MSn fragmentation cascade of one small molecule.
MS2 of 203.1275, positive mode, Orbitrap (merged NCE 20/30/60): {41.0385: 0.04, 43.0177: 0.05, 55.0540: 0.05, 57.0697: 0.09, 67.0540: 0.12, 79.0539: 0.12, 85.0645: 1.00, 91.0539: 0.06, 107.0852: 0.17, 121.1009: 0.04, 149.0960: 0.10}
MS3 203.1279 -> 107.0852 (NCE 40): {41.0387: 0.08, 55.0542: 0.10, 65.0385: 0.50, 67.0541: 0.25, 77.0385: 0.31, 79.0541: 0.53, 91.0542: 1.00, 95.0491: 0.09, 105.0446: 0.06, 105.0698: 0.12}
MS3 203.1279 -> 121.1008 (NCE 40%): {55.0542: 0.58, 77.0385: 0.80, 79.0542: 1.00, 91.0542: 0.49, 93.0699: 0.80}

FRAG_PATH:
C10H19O4+ -(C2H8O4)-> C8H11+
C10H19O4+ -(CH6O4)-> C9H13+
Q: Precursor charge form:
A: [M+H]+
Q: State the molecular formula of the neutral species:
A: C10H18O4
Q: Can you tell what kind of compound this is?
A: Lipids and lipid-like molecules > Fatty Acyls > Fatty alcohols
Q: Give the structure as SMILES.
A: CC(O)CCC(O)CC1CCC(=O)O1
